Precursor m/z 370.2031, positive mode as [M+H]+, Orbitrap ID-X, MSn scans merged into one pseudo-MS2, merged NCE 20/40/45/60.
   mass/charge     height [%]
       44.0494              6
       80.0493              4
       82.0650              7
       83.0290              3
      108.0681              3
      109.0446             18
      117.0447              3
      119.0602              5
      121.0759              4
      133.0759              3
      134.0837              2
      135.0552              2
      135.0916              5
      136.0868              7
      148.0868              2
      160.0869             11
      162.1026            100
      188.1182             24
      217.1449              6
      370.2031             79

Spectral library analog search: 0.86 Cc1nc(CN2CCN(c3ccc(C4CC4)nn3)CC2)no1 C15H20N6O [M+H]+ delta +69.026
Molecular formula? C20H24FN5O
What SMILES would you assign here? O=C(CN1CCN(c2ccc(C3CC3)nn2)CC1)NCc1ccc(F)cc1
